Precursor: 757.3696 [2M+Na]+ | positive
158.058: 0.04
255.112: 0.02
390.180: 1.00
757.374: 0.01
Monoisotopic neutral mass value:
367.1896
Formula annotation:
C21H25N3O3
Give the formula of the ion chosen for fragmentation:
C42H50N6NaO6+
Detected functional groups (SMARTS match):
amide; lactam; benzene ring; pyridine
Write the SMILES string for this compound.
Cc1cc(C)c(CNC(=O)C2CC(=O)N(CCc3ccccc3)C2)c(=O)[nH]1
Instrument:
Bruker timsTOF Pro 2
Which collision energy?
20/40/60 eV combined
CCS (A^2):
264.9
